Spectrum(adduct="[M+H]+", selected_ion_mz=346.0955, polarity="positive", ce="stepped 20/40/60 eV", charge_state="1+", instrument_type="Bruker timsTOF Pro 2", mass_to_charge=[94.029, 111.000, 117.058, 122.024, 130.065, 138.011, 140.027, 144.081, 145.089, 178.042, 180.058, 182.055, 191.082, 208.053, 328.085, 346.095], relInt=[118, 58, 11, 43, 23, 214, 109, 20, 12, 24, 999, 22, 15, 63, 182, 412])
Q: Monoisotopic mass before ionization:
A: 345.0880
Q: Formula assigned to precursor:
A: C17H17ClN3O3+
Q: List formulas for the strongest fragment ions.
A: 328.085 C17H15ClN3O2+; 180.058 C10H11ClN+; 140.027 C7H7ClN+; 138.011 C7H5ClN+; 94.029 C5H4NO+
Q: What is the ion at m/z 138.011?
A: C7H5ClN+
Q: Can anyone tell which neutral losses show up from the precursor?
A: H2O (water) to 328.085
Q: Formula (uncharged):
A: C17H16ClN3O3
Q: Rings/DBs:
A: 11
Q: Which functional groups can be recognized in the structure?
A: amide; lactam; benzene ring; pyridine; aryl chloride
Q: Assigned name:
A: N-[1-(2-chlorophenyl)-2-oxopiperidin-3-yl]-6-oxo-1,6-dihydropyridine-2-carboxamide
Q: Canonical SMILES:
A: O=C(NC1CCCN(c2ccccc2Cl)C1=O)c1cccc(=O)[nH]1
